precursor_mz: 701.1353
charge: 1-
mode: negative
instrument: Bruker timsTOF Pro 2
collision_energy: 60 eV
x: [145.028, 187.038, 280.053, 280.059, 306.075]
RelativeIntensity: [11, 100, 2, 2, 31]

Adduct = [2M-H]-
Formula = C17H12F3NO4
Fragments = 187.038 C9H6F3O-
Smiles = O=C(O)C1CN(C(=O)c2cccc(C(F)(F)F)c2)c2ccccc2O1
